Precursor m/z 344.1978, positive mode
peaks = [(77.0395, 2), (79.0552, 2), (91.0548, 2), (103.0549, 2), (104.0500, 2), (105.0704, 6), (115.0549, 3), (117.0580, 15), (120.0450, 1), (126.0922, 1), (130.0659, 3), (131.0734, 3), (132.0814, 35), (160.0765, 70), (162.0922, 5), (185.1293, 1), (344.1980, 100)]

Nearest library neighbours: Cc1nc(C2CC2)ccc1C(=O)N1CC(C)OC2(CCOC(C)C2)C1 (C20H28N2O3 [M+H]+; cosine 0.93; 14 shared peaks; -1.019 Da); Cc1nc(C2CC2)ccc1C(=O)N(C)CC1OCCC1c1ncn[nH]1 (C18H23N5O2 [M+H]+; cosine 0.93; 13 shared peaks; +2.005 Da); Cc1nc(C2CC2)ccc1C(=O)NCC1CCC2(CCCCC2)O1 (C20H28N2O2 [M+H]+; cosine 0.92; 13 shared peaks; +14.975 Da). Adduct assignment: [M+H]+. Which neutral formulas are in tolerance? C9H26FN9O2S (-2.6 ppm), C19H25N3O3 (+2.7 ppm), C19H28ClF2N (+7.8 ppm); 40 CHNOPSFCl formulas within 10 ppm. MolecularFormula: C19H25N3O3. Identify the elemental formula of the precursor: C19H26N3O3+. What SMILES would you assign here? CNC(=O)C12CCOCC1CN(C(=O)c1ccc(C3CC3)nc1C)C2. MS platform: Bruker timsTOF Pro 2. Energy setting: stepped 20/40/60 eV. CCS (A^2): 187.4.
